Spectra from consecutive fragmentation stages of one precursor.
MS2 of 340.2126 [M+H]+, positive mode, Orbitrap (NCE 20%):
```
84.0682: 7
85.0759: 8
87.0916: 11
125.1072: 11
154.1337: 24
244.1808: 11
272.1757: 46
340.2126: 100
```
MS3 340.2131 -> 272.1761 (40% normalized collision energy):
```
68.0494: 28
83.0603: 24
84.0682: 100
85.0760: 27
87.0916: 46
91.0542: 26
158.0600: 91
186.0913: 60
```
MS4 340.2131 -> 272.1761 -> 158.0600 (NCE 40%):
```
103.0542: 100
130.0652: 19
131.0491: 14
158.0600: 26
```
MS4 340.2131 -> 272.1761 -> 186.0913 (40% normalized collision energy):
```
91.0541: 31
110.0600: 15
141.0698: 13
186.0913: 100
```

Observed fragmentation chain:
C19H26N5O+ -(C3H4N2)-> C16H22N3O+ -(C6H14N2)-> C10H8NO+
C19H26N5O+ -(C3H4N2)-> C16H22N3O+ -(C4H10N2)-> C12H12NO+
- Formula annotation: C19H25N5O
- Connectivity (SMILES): O=C(C(c1ccccc1)n1cccn1)N1CCC(N2CCNCC2)C1
